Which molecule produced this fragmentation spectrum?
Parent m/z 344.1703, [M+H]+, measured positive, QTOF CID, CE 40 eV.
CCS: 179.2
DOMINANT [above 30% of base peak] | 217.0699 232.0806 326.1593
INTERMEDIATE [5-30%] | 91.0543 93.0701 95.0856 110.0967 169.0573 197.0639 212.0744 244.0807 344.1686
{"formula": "C15H20F3N5O", "smiles": "Cc1c(NCC2(O)CCCCC2)nn2c(C(F)(F)F)nnc2c1C"}
